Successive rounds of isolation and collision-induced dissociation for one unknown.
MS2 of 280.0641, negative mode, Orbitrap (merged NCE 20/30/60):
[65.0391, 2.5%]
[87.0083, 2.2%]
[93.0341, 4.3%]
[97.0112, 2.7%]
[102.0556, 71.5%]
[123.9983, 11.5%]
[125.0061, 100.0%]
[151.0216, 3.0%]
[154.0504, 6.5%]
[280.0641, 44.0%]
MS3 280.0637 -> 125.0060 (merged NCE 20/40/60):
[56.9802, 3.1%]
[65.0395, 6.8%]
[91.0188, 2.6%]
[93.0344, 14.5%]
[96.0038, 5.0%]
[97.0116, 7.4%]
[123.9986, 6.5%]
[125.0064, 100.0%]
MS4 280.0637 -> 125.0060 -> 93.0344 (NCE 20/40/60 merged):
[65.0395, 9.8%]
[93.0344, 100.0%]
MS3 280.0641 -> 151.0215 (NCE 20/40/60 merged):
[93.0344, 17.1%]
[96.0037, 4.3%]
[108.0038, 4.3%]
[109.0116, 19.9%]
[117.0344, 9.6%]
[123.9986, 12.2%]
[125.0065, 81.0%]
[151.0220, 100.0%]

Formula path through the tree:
C13H14NO4S- -(C7H9NO3)-> C6H5OS- -(S)-> C6H5O-
C13H14NO4S- -(C5H7NO3)-> C8H7OS-
adduct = [M-H]-
formula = C13H15NO4S
smiles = CC(C)(NC(=O)C1CSc2ccccc2O1)C(=O)O
